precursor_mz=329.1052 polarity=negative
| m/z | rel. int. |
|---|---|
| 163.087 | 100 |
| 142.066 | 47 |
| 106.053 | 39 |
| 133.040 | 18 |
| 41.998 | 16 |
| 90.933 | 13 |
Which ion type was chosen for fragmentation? [M-H]-. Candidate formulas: C12H14N10S (+0.3 ppm), C18H19ClN2O2 (-3.1 ppm), C16H18ClF3N2 (+4.3 ppm); 34 CHNOPSFCl formulas within 5 ppm. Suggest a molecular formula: C18H19ClN2O2. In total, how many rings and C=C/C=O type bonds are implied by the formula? 10. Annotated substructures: amide, benzene ring, aryl chloride. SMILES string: C(=O)(CCc1ccccc1Cl)Nc1ccc(NC(=O)CC)cc1. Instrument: Orbitrap ID-X. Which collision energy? NCE 60.
